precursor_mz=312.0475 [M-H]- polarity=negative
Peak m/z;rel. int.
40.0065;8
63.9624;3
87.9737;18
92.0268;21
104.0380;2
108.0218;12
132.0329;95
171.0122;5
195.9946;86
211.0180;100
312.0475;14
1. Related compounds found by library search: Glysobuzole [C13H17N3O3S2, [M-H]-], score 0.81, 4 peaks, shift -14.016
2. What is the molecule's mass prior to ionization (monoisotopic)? 313.0555
3. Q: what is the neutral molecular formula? C12H15N3O3S2
4. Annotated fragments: 171.0122 C7H7O3S-, 92.0268 C6H4O-, 63.9624 O2S-
5. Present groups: methoxy; sulfonamide; benzene ring
6. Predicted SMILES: COc1ccc(S(=O)(=O)Nc2nnc(C(C)C)s2)cc1
7. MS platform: Orbitrap ID-X, MSn scans merged into one pseudo-MS2
8. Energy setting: merged NCE 20/40/45/60
